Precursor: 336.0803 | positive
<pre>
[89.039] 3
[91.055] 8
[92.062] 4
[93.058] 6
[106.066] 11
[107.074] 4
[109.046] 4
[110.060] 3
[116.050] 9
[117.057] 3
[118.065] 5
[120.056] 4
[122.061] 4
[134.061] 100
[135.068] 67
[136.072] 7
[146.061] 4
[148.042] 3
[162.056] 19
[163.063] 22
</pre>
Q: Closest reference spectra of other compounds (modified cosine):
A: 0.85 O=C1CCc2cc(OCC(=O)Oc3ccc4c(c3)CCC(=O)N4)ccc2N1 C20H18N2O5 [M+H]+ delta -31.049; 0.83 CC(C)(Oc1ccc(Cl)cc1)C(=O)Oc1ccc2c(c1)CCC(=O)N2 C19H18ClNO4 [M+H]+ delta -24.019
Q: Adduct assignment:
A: [M+H]+
Q: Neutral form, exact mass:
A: 335.0724
Q: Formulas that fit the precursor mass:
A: C13H16F2NO5P (-1.2 ppm), C17H15ClFNO3 (+1.7 ppm), C7H16ClF2N7O2S (-3.7 ppm), C14H19ClFNO3S (-8.3 ppm); 89 CHNOPSFCl formulas within 10 ppm
Q: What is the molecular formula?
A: C17H15ClFNO3
Q: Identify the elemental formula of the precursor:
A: C17H16ClFNO3+
Q: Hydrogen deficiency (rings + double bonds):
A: 10
Q: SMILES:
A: O=C1CCc2ccc(OCCOc3ccc(F)cc3Cl)cc2N1
Q: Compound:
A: 7-[2-(2-chloro-4-fluorophenoxy)ethoxy]-1,2,3,4-tetrahydroquinolin-2-one
Q: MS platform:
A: Bruker timsTOF Pro 2
Q: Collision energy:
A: 60 eV
Q: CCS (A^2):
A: 243.5
